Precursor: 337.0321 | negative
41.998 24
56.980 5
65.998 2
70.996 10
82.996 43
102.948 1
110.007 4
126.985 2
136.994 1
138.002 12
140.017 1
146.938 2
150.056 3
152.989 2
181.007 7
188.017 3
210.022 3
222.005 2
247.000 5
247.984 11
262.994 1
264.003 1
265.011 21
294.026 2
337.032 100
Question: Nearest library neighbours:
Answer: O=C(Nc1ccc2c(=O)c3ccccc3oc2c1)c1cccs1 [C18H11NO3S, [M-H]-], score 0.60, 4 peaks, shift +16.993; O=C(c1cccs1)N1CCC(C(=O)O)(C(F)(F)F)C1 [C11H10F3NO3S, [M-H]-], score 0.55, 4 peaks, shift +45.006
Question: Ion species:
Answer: [M-H]-
Question: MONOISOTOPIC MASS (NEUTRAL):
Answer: 338.0395
Question: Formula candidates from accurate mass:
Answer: C14H14N2O4S2 (-0.4 ppm), C14H11F5O2S (-1.8 ppm), C15H13ClFN2O2P (+1.9 ppm), C8H20Cl2N4O2S2 (-3.2 ppm); 62 CHNOPSFCl formulas within 5 ppm
Question: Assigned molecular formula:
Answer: C14H14N2O4S2
Question: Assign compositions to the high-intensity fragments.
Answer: 265.011 C11H9N2O2S2-; 247.984 C11H6NO2S2-; 247.000 C11H7N2OS2-; 181.007 C7H5N2O2S-; 138.002 C6H4NOS-; 110.007 C5H4NS-; 82.996 C4H3S-; 41.998 CNO-
Question: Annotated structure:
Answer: CCOC(=O)c1c(NC(=O)c2cccs2)sc(C(N)=O)c1C
Question: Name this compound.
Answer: ethyl 5-(aminocarbonyl)-4-methyl-2-[(2-thienylcarbonyl)amino]-3-thiophenecarboxylate
Question: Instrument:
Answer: Orbitrap ID-X, MSn scans merged into one pseudo-MS2
Question: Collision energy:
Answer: NCE 20/40/45/60 merged
